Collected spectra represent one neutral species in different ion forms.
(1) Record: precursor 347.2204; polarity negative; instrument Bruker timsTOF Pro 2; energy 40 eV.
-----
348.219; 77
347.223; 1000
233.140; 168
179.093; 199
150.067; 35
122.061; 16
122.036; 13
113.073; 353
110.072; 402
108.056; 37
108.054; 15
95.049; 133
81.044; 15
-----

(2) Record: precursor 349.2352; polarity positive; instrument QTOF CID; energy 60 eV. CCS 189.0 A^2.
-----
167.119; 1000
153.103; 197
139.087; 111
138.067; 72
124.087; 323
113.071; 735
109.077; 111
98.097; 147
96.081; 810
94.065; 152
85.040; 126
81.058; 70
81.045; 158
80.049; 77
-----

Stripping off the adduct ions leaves 348.2277 from 347.2204 as [M-H]-; 348.2279 from 349.2352 as [M+H]+.
1. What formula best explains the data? C17H28N6O2
2. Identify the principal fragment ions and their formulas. from the [M-H]- precursor, 233.140 C12H17N4O-, 179.093 C8H11N4O-, 113.073 C5H9N2O-, 110.072 C5H8N3-, 95.049 C6H7O-
3. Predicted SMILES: N(C(=O)CN1CCC(N2CCN(CC)C2=O)CC1)c1cc(C)nn1C
